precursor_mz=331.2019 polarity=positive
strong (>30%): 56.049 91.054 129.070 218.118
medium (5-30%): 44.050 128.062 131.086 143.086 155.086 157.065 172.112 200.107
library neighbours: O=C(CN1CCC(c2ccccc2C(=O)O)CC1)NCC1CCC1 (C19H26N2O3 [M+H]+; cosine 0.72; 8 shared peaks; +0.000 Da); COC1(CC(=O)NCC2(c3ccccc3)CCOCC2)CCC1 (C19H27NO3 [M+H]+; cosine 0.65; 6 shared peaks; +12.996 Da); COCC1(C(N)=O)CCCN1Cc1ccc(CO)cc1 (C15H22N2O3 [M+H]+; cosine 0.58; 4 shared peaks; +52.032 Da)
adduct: [M+H]+
candidate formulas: C19H26N2O3 (+0.9 ppm), C17H28F2N2S (+1.5 ppm), C15H30F3O2P (+3.2 ppm), C18H31ClO3 (-4.7 ppm); 16 CHNOPSFCl formulas within 5 ppm
formula: C19H26N2O3
smiles: CC(C(=O)NC1CCCC1)N1CC(C(=O)O)C(c2ccccc2)C1
name: rac-(3R,4S)-1-[1-(cyclopentylcarbamoyl)ethyl]-4-phenylpyrrolidine-3-carboxylic acid
instrument: Orbitrap ID-X
collision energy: NCE 60
